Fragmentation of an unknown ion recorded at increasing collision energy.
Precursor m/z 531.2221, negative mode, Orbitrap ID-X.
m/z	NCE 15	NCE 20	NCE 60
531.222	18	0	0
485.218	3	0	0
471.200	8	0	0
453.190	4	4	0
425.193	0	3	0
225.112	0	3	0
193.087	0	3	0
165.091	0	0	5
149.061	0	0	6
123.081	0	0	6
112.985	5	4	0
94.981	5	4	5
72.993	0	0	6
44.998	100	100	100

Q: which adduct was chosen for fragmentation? [M+HCOO]-. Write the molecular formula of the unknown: C27H34O8. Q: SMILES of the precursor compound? C=C1C2CCC3(C)C(c4ccoc4)OC(=O)CC13OC1CC(=O)C(C)(C)C(C(O)C(=O)OC)C12C. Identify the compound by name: Methyl 6-hydroxyangolensate.
